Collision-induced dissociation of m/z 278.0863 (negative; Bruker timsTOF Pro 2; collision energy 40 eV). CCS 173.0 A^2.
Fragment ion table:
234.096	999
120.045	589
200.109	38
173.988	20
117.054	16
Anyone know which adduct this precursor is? [M-H]-
Which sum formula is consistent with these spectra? C14H17NO3S
Which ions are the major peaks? 234.096 C13H16NOS-, 200.109 C13H14NO-, 120.045 C7H6NO-
Identify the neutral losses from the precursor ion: CO2 (carbon dioxide) to 234.096
Any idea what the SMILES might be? CC1(CNC(=O)c2cccc(C(=O)O)c2)CCCS1
Compound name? 3-{[(2-methylthiolan-2-yl)methyl]carbamoyl}benzoic acid
